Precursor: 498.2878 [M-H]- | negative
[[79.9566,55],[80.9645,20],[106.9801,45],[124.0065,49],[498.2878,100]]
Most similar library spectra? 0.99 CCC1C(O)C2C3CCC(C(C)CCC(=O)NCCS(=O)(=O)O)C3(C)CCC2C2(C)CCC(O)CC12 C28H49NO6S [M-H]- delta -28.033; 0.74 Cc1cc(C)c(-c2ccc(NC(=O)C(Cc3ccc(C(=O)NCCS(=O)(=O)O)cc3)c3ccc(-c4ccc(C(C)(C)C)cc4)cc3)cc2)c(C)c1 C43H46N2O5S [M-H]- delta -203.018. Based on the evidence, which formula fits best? C26H45NO6S. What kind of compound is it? Steroids and steroid derivatives / Bile acids, alcohols and derivatives. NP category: Terpenoids / Steroids. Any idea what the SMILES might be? CC(CCC(=O)NCCS(=O)(=O)O)C1CCC2C3C(O)CC4CC(O)CCC4(C)C3CCC12C. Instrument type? Orbitrap ID-X. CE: NCE 60%.
